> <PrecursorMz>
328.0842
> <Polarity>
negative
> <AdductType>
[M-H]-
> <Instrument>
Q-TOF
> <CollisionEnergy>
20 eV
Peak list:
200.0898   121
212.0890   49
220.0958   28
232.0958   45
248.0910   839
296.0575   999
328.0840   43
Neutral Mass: 329.0909
Formula: C12H18F3NO4S
Precursor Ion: C12H17F3NO4S-
Fragments: 296.0575 C11H13F3NO3S-
Neutral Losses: CH4O (methanol) to 296.0575
Smiles: FC(F)(F)C1CC(CNS(=O)(=O)CC2(C(=O)OC)CC2)C1
